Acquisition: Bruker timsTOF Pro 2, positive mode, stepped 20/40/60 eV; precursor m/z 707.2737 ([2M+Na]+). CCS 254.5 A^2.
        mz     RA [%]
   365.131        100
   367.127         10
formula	C16H23FN2O3S
